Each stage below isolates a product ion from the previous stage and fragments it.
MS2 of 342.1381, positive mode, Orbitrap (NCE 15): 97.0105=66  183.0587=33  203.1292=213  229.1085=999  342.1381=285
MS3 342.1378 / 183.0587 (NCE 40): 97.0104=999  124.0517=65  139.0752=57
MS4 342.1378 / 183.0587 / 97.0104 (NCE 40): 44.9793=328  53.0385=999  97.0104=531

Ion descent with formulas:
C17H20N5OS+, minus C9H9N3 gives C8H11N2OS+, minus C3H6N2O gives C5H5S+
- Which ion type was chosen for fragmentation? [M+H]+
- Molecular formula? C17H19N5OS
- Write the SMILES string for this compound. Cc1cc(-c2cccnc2)nn1CCNC(=O)NCc1cccs1
